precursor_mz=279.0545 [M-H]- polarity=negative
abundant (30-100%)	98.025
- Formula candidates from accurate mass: C13H13ClN2O3 (+1.1 ppm), C7H16F3N2O2PS (-1.6 ppm), C9H14F2N4S2 (-3.6 ppm), C12H18Cl2O3 (-5.4 ppm), C13H16Cl2F2 (+7.4 ppm); 43 CHNOPSFCl formulas within 10 ppm
- Chemical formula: C13H13ClN2O3
- Output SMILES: O=C(CCN1C(=O)CCC1=O)Nc1ccc(Cl)cc1
- What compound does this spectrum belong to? N-(4-chlorophenyl)-3-(2,5-dioxopyrrolidin-1-yl)propanamide
- Which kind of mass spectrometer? Bruker timsTOF Pro 2
- Collision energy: 60 eV
- Collision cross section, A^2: 160.9
